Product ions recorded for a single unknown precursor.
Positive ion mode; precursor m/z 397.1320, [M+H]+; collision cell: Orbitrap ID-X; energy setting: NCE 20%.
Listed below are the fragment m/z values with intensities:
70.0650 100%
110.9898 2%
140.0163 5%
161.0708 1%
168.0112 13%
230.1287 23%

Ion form [M+H]+; neutral M computed as 397.1320 - 1.0073 = 396.1247.
Elemental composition C20H20N4O3S (-2.2 ppm, RDBE 13), picked from 84 formulas within 5 ppm.
Major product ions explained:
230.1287 C13H16N3O+, loss of C7H5NO2S
168.0112 C7H6NO2S+, loss of C13H15N3O
140.0163 C6H6NOS+, loss of C14H15N3O2
70.0650 C4H8N+, loss of C16H13N3O3S; pyrrolinium (proline/pyrrolidine immonium)
Here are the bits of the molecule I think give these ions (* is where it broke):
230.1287 *N1CCCC1c1nc(-c2cccc(C)c2)no1
168.0112 *C(=O)CNC(=O)c1cccs1
140.0163 *CNC(=O)c1cccs1
70.0650 *C1CCCN1*
Annotated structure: N-(2-{2-[3-(3-METHYLPHENYL)-1,2,4-OXADIAZOL-5-YL]PYRROLIDIN-1-YL}-2-OXOETHYL)THIOPHENE-2-CARBOXAMIDE (C20H20N4O3S), Cc1cccc(-c2noc(C3CCCN3C(=O)CNC(=O)c3cccs3)n2)c1
